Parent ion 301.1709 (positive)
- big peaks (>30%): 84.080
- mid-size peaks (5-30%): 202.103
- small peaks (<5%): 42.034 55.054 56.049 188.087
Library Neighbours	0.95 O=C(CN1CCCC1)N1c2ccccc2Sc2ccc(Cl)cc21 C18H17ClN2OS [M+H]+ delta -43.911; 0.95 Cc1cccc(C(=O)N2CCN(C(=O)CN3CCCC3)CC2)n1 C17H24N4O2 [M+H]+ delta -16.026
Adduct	[M+H]+
Formula	C18H21FN2O
Class	Pyrroles / Substituted pyrroles
Smiles	Cc1cc(C(=O)CN2CCCC2)c(C)n1-c1ccc(F)cc1
Instrument	Orbitrap ID-X
Collision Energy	60% (normalized)
